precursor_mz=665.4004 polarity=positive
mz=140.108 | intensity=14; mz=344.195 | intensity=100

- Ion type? [2M+Na]+
- Calculate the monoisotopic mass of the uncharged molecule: 321.2052
- Formula: C17H27N3O3
- What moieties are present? tertiary amine; piperidine; morpholine
- SMILES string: c1(C2CN3CCCCC3CO2)noc(CCC2CCCCO2)n1
- Compound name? 3-{octahydropyrido[2,1-c][1,4]oxazin-3-yl}-5-[2-(oxan-2-yl)ethyl]-1,2,4-oxadiazole
- Which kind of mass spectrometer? Bruker timsTOF Pro 2
- Which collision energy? 60 eV
- Collision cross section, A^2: 251.8
